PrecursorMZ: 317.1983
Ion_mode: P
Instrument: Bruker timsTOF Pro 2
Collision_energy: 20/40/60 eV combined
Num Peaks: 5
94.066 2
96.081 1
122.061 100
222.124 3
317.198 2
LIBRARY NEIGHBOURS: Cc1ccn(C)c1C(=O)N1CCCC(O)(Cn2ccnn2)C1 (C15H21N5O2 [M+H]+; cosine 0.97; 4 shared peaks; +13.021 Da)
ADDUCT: [M+H]+
NEUTRAL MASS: 316.1899
FORMULA: C17H24N4O2
FRAGMENTS: 222.124 C11H16N3O2+, 122.061 C7H8NO+
GROUPS: amide
SMILES: CCc1nnc(CC2CCC(NC(=O)c3ccn(C)c3C)C2)o1
NAME: N-[(1S,3R)-3-[(5-ethyl-1,3,4-oxadiazol-2-yl)methyl]cyclopentyl]-1,2-dimethyl-1H-pyrrole-3-carboxamide
